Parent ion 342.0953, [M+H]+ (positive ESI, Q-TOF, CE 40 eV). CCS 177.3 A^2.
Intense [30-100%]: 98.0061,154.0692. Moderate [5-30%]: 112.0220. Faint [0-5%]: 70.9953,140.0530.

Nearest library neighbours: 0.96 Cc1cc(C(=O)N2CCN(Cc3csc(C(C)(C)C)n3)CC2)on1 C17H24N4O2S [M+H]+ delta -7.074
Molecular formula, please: C14H19N3O3S2
Give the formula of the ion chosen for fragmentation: C14H20N3O3S2+
Functional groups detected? sulfone; thiazole
Best-matching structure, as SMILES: CC(C)(C)c1nc(CS(=O)(=O)Cc2noc(C3CC3)n2)cs1
Name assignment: 3-{[(2-tert-butyl-1,3-thiazol-4-yl)methanesulfonyl]methyl}-5-cyclopropyl-1,2,4-oxadiazole
